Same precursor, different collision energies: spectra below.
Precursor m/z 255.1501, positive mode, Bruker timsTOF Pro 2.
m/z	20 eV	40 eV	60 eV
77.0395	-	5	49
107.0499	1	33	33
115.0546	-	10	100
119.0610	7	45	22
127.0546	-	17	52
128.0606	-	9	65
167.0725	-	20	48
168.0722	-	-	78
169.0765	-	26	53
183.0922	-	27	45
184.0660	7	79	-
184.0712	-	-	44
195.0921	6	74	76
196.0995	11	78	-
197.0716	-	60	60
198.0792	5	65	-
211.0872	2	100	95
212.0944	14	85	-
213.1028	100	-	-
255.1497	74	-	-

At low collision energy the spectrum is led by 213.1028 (C13H13N2O+); at high energy, 115.0546 (C9H7+) takes over.
Precursor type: [M+H]+
What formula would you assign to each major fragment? 213.1028 C13H13N2O+; 212.0944 C13H12N2O+; 211.0872 C13H11N2O+; 198.0792 C12H10N2O+; 197.0716 C12H9N2O+; 196.0995 C13H12N2+; 195.0921 C13H11N2+; 183.0922 C12H11N2+
Composition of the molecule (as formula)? C16H18N2O
Structure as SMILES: CC(=Cc1ccc(OC(C)C)cc1)c1cnccn1
